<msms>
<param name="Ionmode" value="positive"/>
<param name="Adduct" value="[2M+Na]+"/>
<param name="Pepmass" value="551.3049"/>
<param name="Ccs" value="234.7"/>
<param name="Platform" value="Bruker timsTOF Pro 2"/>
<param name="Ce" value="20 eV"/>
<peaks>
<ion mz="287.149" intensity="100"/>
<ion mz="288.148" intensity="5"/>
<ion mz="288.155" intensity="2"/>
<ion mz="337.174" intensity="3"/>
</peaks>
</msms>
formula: C13H20N4O2
fragments: 287.149 C13H20N4NaO2+
